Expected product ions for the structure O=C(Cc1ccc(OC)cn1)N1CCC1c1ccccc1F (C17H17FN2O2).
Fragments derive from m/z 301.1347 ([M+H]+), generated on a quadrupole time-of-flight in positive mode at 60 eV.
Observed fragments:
high [>30%]: m/z 91.0419 [C6H5N+] 123.0681 [C7H9NO+]
mid [5-30%]: m/z 80.0501 90.0344 109.0454 [C7H6F+] 118.0291 [C7H4NO+] 150.0552 [C8H8NO2+]
low [<5%]: m/z 108.0447 [C6H6NO+]
